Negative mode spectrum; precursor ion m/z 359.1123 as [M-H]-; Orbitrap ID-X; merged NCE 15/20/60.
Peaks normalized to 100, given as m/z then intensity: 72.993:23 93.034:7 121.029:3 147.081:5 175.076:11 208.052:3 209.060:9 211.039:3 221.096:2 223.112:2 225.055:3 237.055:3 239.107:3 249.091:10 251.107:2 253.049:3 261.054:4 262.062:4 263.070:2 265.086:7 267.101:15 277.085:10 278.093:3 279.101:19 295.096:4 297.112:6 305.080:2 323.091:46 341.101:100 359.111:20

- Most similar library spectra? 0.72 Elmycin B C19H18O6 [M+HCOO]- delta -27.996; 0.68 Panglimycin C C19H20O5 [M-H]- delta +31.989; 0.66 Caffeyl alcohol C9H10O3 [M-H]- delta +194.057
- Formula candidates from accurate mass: C14H21ClN4O5 (-1.3 ppm), C17H22F2O4S (-3.1 ppm), C13H13FN10O2 (-3.1 ppm), C19H20O7 (-3.7 ppm); 49 CHNOPSFCl formulas within 5 ppm
- Write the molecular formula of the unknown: C19H20O7
- What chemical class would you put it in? Tetralins
- What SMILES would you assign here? CC1CC(=O)C2C(O)(C1)CC(O)C13OC21C(=O)c1cccc(O)c1C3O
